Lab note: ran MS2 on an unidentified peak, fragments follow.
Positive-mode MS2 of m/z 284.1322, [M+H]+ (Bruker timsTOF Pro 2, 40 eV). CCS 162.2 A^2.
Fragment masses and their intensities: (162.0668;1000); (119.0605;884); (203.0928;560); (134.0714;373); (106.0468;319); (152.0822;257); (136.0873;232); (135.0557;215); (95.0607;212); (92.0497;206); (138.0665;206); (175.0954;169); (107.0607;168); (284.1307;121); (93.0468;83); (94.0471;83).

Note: [M+H]+ assumed; M = 284.1322 - 1.0073 = 283.1249 Da.
Only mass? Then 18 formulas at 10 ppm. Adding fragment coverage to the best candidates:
C14H19ClFN3 -0.8 ppm, 48%
C12H15F2N5O +1.6 ppm, 97%
C14H21NO3S +2.5 ppm, 57%
C12H18FN5S -6.3 ppm, 50%
C14H21NO3S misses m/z 135.0557; C12H15F2N5O gets it as C7H7N2O+.
Note: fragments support C12H15F2N5O best. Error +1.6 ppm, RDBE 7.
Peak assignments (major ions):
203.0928 C10H11N4O+, loss of C2H5F2N
162.0668 C8H8N3O+, loss of C4H8F2N2
152.0822 C7H10N3O+, loss of C5H6F2N2
136.0873 C7H10N3+, loss of C5H6F2N2O
135.0557 C7H7N2O+, loss of C5H9F2N3
134.0714 C7H8N3+, loss of C5H8F2N2O
95.0607 C5H7N2+, loss of C7H9F2N3O
Identified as Cc1nn(C)c(-n2ccnc2C)c1C(=O)NCC(F)F (molecular formula C12H15F2N5O).
